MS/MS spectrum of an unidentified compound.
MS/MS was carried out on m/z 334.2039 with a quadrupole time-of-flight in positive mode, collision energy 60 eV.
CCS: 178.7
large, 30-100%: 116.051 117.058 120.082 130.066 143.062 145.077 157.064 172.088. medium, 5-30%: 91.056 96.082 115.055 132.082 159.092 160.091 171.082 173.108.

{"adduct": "[M+H]+", "formula": "C20H23N5", "smiles": "Cc1cccc2c(NCC3CCN(C)C3c3cccnc3)ncnc12"}
